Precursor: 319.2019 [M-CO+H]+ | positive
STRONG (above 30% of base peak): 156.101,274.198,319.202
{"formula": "C19H26N2O4", "fragments": "156.101 C8H14NO2+", "smiles": "Cc1cc(C)cc(OCC(=O)N2CCN(C(C(=O)O)C3CC3)CC2)c1", "instrument": "Bruker timsTOF Pro 2", "collision_energy": "20 eV", "ccs": "174.5"}
